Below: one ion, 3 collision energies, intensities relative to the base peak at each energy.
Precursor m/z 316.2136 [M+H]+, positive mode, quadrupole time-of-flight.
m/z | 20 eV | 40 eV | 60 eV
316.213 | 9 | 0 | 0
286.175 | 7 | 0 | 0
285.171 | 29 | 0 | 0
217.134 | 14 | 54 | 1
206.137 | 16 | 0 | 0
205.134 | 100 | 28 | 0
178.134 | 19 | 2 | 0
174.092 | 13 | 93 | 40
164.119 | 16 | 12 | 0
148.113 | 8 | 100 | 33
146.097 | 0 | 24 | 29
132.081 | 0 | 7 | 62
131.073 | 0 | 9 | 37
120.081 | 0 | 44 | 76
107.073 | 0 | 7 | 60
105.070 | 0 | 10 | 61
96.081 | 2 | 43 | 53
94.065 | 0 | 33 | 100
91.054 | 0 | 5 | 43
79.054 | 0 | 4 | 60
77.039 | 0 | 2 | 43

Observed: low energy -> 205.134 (C12H17N2O+) base peak; high energy -> 94.065 (C6H8N+) base peak.
Question: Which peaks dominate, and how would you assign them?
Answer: 285.171 C16H21N4O+, 217.134 C13H17N2O+, 205.134 C12H17N2O+, 178.134 C10H16N3+, 174.092 C11H12NO+, 164.119 C9H14N3+, 148.113 C10H14N+, 146.097 C10H12N+
Question: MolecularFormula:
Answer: C17H25N5O
Question: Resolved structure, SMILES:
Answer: CNC(=O)c1ccc(C2CCCCN2CCn2cccn2)n1C
